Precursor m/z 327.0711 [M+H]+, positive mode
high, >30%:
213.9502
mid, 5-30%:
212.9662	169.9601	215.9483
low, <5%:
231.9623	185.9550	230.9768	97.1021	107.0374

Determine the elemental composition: C14H19BrN2O2
Annotate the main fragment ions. 213.9502 C7H5BrNO2+, 212.9662 C7H6BrN2O+, 169.9601 C6H5BrN+
Unsaturation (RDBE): 6
Elucidated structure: c1(Br)cn(C)cc(C(=O)NC2CCC(C)CC2)c1=O
Instrument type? Bruker timsTOF Pro 2
Energy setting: 40 eV
Collision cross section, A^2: 173.2
